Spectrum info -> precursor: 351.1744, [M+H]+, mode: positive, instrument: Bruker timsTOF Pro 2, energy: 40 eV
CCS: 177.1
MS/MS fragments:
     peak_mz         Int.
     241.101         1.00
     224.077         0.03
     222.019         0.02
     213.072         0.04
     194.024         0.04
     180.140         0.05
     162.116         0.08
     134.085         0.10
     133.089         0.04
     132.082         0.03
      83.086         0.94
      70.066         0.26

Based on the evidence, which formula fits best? C18H26N2O3S
2D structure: CS(=O)(=O)c1ccccc1NC1CCN(C(=O)C2CCCCC2)C1
